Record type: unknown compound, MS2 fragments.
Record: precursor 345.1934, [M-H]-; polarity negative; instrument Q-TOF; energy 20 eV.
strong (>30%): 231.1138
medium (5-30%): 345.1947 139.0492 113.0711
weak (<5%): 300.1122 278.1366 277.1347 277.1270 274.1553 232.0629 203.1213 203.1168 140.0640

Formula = C18H26N4O3
Name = N-({3-[(butan-2-yl)carbamoyl]phenyl}methyl)-5-oxo-1,4-diazepane-1-carboxamide
Smiles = CCC(C)NC(=O)c1cccc(CNC(=O)N2CCNC(=O)CC2)c1
